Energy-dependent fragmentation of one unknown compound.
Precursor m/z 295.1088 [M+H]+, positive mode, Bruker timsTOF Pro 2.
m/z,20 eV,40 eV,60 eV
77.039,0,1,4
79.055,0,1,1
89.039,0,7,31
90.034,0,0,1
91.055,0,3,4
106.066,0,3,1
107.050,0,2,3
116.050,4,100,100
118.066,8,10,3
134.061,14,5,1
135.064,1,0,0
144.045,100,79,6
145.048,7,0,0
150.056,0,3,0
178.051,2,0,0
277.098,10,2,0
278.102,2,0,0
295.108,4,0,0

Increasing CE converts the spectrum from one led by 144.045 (C9H6NO+) to one led by 116.050 (C8H6N+).
Annotated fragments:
144.045 C9H6NO+; 134.061 C8H8NO+; 116.050 C8H6N+; 89.039 C7H5+
MolecularFormula:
C17H14N2O3
Structure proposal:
Cc1ccc(C(=O)O)cc1NC(=O)c1cccc2cc[nH]c12
